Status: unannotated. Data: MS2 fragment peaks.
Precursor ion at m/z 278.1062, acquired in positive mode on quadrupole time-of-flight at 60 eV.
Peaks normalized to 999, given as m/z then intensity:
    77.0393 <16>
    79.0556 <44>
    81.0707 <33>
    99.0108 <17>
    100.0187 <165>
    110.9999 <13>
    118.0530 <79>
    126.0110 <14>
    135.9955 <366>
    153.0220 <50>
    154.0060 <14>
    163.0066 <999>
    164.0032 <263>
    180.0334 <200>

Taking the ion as [M+H]+, the neutral mass is 278.1062 - 1.0073 = 277.0989 Da.
Searched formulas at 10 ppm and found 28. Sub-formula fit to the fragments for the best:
C14H16ClN3O +2.6 ppm, 100%
C12H15N5OS -2.9 ppm, 100%
C13H16N3O2P +3.3 ppm, 100%
C12H12FN5O2 +5.1 ppm, 100%
On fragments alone C14H16ClN3O and C12H15N5OS are a draw. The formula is C14H16ClN3O (+2.6 ppm, RDBE 8).
Here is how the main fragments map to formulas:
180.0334 C8H7ClN3+, loss of C6H10O
163.0066 C8H4ClN2+, loss of C6H13NO
81.0707 C6H9+, loss of C8H8ClN3O
79.0556 C6H7+, loss of C8H10ClN3O
Fragmentation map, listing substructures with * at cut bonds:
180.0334 *Nc1ncnc2cc(Cl)ccc12
163.0066 *c1ncnc2cc(Cl)ccc12
81.0707 *C1CCC(*)CC1
79.0556 *C1CCC(*)CC1
Compound: 4-[(7-chloroquinazolin-4-yl)amino]cyclohexan-1-ol. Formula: C14H16ClN3O. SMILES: OC1CCC(Nc2ncnc3cc(Cl)ccc23)CC1.
